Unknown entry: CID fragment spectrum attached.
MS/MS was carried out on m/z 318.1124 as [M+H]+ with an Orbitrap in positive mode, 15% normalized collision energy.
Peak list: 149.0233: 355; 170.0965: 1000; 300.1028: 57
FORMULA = C20H15NO3
SMILES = c1cc(NC(=O)c2ccccc2C(=O)O)ccc1-c1ccccc1
NAME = Kartogenin
